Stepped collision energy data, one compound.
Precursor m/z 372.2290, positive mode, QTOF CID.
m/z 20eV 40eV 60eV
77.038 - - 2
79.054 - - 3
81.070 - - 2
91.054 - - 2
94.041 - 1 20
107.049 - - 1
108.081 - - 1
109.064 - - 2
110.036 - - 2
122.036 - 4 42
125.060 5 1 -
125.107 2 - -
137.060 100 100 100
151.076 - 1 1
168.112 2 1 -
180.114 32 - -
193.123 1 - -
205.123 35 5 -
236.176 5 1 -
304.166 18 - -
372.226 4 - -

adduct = [M+H]+
fragments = 304.166 C16H22N3O3+; 205.123 C13H17O2+; 180.114 C9H14N3O+; 137.060 C8H9O2+; 122.036 C5H4N3O+; 94.041 C4H4N3+
formula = C21H29N3O3
smiles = COc1cc(CNC(=O)NC2CCCCC2C#N)ccc1OC1CCCC1
